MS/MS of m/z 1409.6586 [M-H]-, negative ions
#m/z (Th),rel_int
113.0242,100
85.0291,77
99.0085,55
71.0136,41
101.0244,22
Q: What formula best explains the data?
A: C66H106O32
Q: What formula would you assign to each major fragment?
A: 113.0242 C5H5O3-; 101.0244 C4H5O3-; 99.0085 C4H3O3-; 85.0291 C4H5O2-; 71.0136 C3H3O2-
Q: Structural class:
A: Terpene glycosides
Q: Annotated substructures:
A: carboxylic acid; ester; alcohol; glycoside
Q: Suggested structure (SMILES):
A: CC1OC(OC2C(C)OC(OC3C(OC(=O)C45CCC(C)(C)CC4C4=CCC6C7(C)CCC(OC8OC(C(=O)O)C(O)C(O)C8OC8OC(CO)C(O)C(OC9OC(C)C(O)C(O)C9O)C8O)C(C)(CO)C7CCC6(C)C4(C)CC5)OC(CO)C(O)C3O)C(O)C2O)C(O)C(O)C1O
Q: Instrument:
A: Orbitrap ID-X
Q: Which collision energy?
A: 45% (normalized)
